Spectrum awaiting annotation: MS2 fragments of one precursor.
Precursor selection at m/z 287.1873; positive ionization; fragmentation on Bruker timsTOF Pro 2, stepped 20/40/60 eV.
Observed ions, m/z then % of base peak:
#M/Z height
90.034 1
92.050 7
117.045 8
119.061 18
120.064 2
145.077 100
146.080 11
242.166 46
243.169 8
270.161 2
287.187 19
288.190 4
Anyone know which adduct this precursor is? [M+H]+. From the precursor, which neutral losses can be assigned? CH3NO (formamide (or NH3 + CO)) to 242.166. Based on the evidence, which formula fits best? C16H22N4O. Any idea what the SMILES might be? NC(=O)C1(NCc2cn3c(C)cccc3n2)CCCCC1.
